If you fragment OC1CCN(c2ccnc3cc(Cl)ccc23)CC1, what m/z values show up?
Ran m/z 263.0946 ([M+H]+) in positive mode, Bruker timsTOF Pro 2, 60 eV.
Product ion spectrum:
101.0395 : 0.06 | 102.0468 : 0.06 | 128.0499 : 0.27 | 129.0577 : 0.75 | 144.0684 : 0.07 | 151.0191 : 0.19 | 155.0606 : 0.49 | 156.0684 : 1.00 | 162.0112 : 0.06 | 163.0173 : 0.49 | 164.0260 : 0.22 | 179.0373 : 0.14 | 190.0291 : 0.19 | 191.0375 : 0.82 | 205.0531 : 0.09
